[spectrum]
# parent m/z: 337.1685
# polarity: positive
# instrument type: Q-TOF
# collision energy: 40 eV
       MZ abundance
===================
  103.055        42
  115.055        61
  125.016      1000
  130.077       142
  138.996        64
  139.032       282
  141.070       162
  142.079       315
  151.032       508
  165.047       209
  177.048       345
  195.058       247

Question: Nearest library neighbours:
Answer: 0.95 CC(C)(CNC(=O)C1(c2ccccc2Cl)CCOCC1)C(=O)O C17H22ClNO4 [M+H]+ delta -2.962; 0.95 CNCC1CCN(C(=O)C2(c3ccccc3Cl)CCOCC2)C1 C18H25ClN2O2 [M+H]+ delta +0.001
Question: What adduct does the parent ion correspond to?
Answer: [M+H]+
Question: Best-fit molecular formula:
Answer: C18H25ClN2O2
Question: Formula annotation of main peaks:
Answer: 195.058 C11H12ClO+; 177.048 C11H10Cl+; 165.047 C10H10Cl+; 151.032 C9H8Cl+; 142.079 C11H10+; 141.070 C11H9+; 139.032 C8H8Cl+; 125.016 C7H6Cl+
Question: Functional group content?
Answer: amide, secondary amine, benzene ring, piperidine, aryl chloride
Question: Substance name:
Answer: 1-[4-(2-chlorophenyl)oxane-4-carbonyl]-N-methylpiperidin-4-amine
Question: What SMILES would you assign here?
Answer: CNC1CCN(C(=O)C2(c3ccccc3Cl)CCOCC2)CC1
